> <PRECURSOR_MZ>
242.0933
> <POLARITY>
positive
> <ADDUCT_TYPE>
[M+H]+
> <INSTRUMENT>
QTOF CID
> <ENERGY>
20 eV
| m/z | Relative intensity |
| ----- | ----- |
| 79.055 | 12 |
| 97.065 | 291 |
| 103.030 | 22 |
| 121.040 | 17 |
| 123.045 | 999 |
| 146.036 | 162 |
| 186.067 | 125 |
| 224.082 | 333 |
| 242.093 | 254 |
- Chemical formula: C13H11N3O2
- SMILES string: CCc1ccc(C(=O)Nc2ccc(C#N)cn2)o1
